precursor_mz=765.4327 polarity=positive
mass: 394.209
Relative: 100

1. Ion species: [2M+Na]+
2. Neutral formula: C21H29N3O3
3. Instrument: Bruker timsTOF Pro 2
4. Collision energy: 40 eV
5. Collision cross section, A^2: 281.5
